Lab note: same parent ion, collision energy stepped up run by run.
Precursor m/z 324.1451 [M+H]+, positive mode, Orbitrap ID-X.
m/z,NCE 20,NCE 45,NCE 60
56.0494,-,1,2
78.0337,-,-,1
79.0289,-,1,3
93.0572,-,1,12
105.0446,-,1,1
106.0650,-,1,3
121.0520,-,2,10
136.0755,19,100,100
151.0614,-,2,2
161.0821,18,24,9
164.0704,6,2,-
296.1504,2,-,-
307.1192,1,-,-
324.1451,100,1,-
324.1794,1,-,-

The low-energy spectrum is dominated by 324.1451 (C17H18N5O2+), the high-energy spectrum by 136.0755 (C8H10NO+).
fragments	161.0821 C8H9N4+; 136.0755 C8H10NO+; 121.0520 C7H7NO+; 93.0572 C6H7N+
formula	C17H17N5O2
smiles	COc1ccc(NC(=O)c2ccc3nnc(C4CC4)n3n2)c(C)c1
